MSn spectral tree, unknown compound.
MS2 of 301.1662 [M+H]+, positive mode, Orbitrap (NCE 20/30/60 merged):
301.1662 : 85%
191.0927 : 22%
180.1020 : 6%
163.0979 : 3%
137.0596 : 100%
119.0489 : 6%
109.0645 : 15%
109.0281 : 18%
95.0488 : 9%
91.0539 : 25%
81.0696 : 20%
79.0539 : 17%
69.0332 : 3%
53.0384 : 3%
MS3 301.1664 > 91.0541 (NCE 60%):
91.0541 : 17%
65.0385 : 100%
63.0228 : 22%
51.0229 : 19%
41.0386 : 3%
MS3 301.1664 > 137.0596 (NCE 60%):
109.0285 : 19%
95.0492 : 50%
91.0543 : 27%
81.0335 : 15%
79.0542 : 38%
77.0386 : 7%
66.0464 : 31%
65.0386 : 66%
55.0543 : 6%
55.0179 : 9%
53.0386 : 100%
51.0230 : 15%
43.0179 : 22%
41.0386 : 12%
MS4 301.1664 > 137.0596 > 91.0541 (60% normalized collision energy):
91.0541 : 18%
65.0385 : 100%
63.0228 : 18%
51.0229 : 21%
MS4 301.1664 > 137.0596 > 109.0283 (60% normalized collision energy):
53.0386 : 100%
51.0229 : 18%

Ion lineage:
C16H21N4O2+ -(C9H14N4O2)-> C7H7+
C16H21N4O2+ -(C8H12N4)-> C8H9O2+ -(CH2O2)-> C7H7+
C16H21N4O2+ -(C8H12N4)-> C8H9O2+ -(C2H4)-> C6H5O2+
1. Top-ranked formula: C16H20N4O2
2. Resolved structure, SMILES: CC(C)c1ccoc1C(=O)N1CCN(c2cccnn2)CC1
